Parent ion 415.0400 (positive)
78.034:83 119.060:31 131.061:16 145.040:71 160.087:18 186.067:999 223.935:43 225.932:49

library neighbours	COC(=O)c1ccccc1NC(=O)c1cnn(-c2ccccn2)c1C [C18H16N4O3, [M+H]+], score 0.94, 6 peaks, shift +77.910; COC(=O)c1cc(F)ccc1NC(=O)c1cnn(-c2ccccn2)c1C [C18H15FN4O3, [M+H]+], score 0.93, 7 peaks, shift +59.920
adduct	[M+H]+
formula	C18H15BrN4O3
smiles	COC(=O)c1cc(Br)ccc1NC(=O)c1cnn(-c2ccccn2)c1C
instrument	Bruker timsTOF Pro 2
collision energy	40 eV
ccs	193.4
